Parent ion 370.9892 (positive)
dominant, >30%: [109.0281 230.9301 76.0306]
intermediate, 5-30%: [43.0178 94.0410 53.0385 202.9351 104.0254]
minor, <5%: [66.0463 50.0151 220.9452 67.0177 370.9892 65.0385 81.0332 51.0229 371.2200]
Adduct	[M+H]+
Formula	C13H11IN2O3
Fragments	230.9301 C7H4IO+; 202.9351 C6H4I+; 109.0281 C6H5O2+; 104.0254 C7H4O+; 76.0306 C6H4+; 66.0463 C5H6+; 53.0385 C4H5+; 50.0151 C4H2+
Groups	amide; benzene ring; furan
Smiles	Cc1occc1C(=O)NNC(=O)c1ccccc1I
Instrument	Orbitrap ID-X, MSn scans merged into one pseudo-MS2
Collision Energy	NCE 15/20/40/60 merged
